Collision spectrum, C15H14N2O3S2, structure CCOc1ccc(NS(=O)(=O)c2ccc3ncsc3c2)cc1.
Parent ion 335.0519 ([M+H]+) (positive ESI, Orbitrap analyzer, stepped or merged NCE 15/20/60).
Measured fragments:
+++ (above 30% of base peak) | 108.044 [C6H6NO+]; 109.052 [C6H7NO+]; 137.083 [C8H11NO+]
++ (5-30%) | 335.052 [C15H15N2O3S2+]
